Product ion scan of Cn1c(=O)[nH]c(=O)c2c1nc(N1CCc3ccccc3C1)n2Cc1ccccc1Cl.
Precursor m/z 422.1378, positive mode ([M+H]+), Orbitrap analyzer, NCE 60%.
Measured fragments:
s over 30%: 117.0693, 296.1142. m 5 to 30%: 95.0473, 104.0616, 110.0582, 125.0147, 132.0803, 138.0531, 166.0481, 167.0560, 181.0354, 181.0590, 209.0944, 225.1132, 237.0894, 280.0954, 282.0985, 297.1215. w up to 5%: 115.0538, 182.0669.
